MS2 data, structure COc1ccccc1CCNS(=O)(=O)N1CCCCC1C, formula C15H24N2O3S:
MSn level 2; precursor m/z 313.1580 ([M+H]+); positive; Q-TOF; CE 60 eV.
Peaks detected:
105.070,100%(C8H9+) 77.039,84%(C6H5+) 103.055,76%(C8H7+) 79.055,74%(C6H7+) 91.055,26%(C7H7+) 135.081,22%(C9H11O+) 120.057,20%(C8H8O+) 84.081,20%(C5H10N+) 98.097,6%(C6H12N+) 119.050,4%(C8H7O+) 167.016,4%(C8H7O2S+) 100.112,4%(C6H14N+)
